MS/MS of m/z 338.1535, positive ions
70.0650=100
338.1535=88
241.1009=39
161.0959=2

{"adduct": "[M+H]+", "candidate_formulas": "C16H23N3O3S (+0.6 ppm), C14H25FNO5P (+2.3 ppm), C13H21F6NO2 (-4.2 ppm); 23 CHNOPSFCl formulas within 5 ppm", "formula": "C16H23N3O3S", "precursor_ion": "C16H24N3O3S+", "fragments": "241.1009 C11H17N2O2S+, 70.0650 C4H8N+", "diagnostic_ions": "70.0650 = pyrrolinium (proline/pyrrolidine immonium)", "smiles": "Cc1ccc(S(=O)(=O)N2CCN(C(=O)C3CCCN3)CC2)cc1", "instrument": "Orbitrap ID-X", "collision_energy": "NCE 20%"}
